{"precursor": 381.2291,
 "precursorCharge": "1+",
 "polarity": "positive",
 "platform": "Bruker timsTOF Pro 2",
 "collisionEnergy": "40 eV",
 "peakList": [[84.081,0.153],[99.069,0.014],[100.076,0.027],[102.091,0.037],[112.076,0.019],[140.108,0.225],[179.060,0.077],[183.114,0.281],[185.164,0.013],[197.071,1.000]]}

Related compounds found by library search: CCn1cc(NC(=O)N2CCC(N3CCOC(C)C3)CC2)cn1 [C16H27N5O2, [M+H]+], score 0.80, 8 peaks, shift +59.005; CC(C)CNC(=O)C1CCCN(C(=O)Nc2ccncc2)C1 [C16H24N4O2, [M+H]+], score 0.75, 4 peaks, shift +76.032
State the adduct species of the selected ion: [M+H]+
Formulas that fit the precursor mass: C22H28N4O2 (+1.6 ppm), C20H33N2O3P (-2.8 ppm), C17H26F2N8 (-8.0 ppm), C20H27F3N4 (+8.0 ppm), C19H29F5N2 (-8.6 ppm); 43 CHNOPSFCl formulas within 10 ppm
Formula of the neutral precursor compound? C22H28N4O2
Assigned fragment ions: 197.071 C12H9N2O+, 183.114 C9H15N2O2+, 179.060 C12H7N2+, 140.108 C8H14NO+, 102.091 C5H12NO+, 84.081 C5H10N+
Marker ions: 100.076 = methylene-morpholinium, 84.081 = tetrahydropyridinium (piperidine type)
Predicted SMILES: CC1CN(C2CCN(C(=O)Nc3cccnc3-c3ccccc3)CC2)CCO1
